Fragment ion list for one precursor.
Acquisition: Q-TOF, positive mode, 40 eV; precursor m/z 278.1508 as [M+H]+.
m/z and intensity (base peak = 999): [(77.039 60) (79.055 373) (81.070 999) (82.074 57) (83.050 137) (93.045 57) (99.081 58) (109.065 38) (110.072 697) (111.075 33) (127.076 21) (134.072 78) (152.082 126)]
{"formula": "C14H19N3O3", "groups": "amide; pyridine", "smiles": "CC(=O)Nc1cccnc1NC(=O)C1CCCOCC1", "name": "N-(3-acetamidopyridin-2-yl)oxepane-4-carboxamide"}
